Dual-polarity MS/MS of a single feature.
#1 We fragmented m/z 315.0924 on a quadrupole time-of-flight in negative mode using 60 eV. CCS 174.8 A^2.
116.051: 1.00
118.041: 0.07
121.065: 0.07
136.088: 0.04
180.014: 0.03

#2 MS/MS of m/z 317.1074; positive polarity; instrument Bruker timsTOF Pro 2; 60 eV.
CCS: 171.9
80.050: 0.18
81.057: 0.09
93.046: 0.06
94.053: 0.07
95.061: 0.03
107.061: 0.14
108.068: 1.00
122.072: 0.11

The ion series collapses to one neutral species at 316.0997 from 315.0924 as [M-H]-; 316.1001 from 317.1074 as [M+H]+.
1. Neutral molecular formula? C15H16N4O2S
2. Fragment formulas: from the [M+H]+ precursor, 122.072 C6H8N3+, 108.068 C6H8N2+, 107.061 C6H7N2+, 94.053 C5H6N2+, 80.050 C5H6N+
3. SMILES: CN(C)c1ncccc1NS(=O)(=O)c1ccc(CC#N)cc1
